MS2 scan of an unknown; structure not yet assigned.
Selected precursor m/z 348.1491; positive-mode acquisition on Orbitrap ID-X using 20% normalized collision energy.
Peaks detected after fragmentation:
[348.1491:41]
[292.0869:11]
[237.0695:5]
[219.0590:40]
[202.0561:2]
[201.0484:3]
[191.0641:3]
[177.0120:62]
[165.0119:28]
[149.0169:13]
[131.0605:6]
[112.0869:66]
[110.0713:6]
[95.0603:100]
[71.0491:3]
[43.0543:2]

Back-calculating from [M+H]+, 348.1491 - 1.0073 yields a neutral mass of 347.1418 Da.
31 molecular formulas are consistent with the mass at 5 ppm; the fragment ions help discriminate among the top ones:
C10H20F3N5O5 +0.5 ppm, 68%
C16H21N5O2S +0.7 ppm, 100%
C15H23ClFN3O3 +1.8 ppm, 98%
C13H22FN5O3S -2.6 ppm, 67%
C11H22ClN9S +3.1 ppm, 67%
Coverage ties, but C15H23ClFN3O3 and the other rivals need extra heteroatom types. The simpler C16H21N5O2S is right (+0.7 ppm; RDBE 9).
Fragment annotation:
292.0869 C12H14N5O2S+, loss of butene (C4H8)
219.0590 C11H11N2OS+, loss of C5H11N3O
177.0120 C8H5N2OS+, loss of C8H17N3O
165.0119 C7H5N2OS+, loss of C9H17N3O
149.0169 C7H5N2S+, loss of C9H17N3O2
131.0605 C8H7N2+, loss of C8H15N3O2S
112.0869 C5H10N3+, loss of C11H12N2O2S
110.0713 C5H8N3+, loss of C11H14N2O2S
95.0603 C5H7N2+, loss of C11H15N3O2S
With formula C16H21N5O2S, the structure that explains the spectrum is CCCCNc1cc(C#N)ccc1S(=O)(=O)NCCc1cn[nH]c1.
